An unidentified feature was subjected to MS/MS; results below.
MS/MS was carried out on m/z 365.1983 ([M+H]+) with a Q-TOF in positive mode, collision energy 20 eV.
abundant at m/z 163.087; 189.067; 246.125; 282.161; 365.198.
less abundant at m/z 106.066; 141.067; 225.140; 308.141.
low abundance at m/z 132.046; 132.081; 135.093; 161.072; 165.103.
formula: C21H24N4O2
smiles: C(=O)(NCC(=O)Nc1ccccc1CN1CCc2ccccc21)NC1CC1
name: 2-[(cyclopropylcarbamoyl)amino]-N-{2-[(2,3-dihydro-1H-indol-1-yl)methyl]phenyl}acetamide
